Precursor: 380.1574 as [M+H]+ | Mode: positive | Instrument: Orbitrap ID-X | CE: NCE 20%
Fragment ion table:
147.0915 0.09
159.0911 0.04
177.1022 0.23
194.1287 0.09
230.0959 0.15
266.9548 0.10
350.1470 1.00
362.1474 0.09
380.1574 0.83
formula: C19H20F3N3O2
groups: amide, benzene ring, imidazole, trifluoromethyl
smiles: O=C(Cc1ccc(C(F)(F)F)cc1)N1CCc2[nH]cnc2C12CCOCC2
